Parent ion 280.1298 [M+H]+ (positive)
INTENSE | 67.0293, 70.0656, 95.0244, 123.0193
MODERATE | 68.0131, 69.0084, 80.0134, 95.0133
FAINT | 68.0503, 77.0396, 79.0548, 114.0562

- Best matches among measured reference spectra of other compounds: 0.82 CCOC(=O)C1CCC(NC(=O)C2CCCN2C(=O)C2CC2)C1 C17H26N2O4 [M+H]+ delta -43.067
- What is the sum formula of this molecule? C13H17N3O4
- Top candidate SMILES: CCCn1nc(C(=O)N2CCCC2C(=O)O)ccc1=O
- MS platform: Bruker timsTOF Pro 2
- Energy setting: 60 eV
- Collision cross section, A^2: 164.0
